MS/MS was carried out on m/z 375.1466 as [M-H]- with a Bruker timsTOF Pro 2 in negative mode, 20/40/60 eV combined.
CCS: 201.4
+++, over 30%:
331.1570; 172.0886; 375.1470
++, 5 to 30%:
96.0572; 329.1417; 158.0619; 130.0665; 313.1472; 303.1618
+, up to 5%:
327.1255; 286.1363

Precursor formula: C21H19N4O3-
Fragment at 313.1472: C20H17N4-
Composition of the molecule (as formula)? C21H20N4O3
Can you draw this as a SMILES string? Cc1nc(C)n(-c2ccc(C(=O)N3Cc4ccccc4CC3C(=O)O)cc2)n1
